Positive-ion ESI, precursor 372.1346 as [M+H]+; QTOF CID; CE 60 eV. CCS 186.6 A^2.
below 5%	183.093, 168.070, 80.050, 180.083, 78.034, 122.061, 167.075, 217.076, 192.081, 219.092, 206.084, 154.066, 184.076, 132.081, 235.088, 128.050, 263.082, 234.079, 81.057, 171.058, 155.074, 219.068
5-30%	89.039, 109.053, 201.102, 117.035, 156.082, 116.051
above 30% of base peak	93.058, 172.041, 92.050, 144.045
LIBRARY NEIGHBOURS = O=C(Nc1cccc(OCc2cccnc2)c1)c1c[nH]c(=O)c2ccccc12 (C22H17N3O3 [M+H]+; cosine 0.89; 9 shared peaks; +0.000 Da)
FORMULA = C22H17N3O3
SMILES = O=C(Nc1cccc(OCc2ccccn2)c1)c1c[nH]c(=O)c2ccccc12
